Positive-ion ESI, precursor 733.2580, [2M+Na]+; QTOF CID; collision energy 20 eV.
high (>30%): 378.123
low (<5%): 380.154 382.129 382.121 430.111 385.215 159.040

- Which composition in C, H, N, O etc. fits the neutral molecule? C19H18FN3O3
- Best-matching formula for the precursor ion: C38H36F2N6NaO6+
